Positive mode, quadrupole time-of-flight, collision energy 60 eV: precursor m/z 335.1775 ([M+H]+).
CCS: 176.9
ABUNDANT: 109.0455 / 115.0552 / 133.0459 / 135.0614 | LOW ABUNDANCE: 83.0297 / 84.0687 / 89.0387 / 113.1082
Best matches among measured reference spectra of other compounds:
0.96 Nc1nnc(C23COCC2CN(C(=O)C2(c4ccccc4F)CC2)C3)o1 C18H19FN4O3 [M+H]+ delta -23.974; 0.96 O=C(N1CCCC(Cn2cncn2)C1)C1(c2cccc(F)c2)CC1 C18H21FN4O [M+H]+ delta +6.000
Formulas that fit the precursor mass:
C11H23FN8OS (+0.8 ppm), C19H27O3P (+1.3 ppm), C18H23FN2O3 (+2.9 ppm), C21H22N2O2 (+6.3 ppm), C23H23FO (-9.2 ppm); 39 CHNOPSFCl formulas within 10 ppm
So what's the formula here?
C18H23FN2O3
Which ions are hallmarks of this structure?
109.0455 = fluorobenzyl
SMILES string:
CC(CC(=O)O)N1CCN(C(=O)C2(c3cccc(F)c3)CC2)CC1
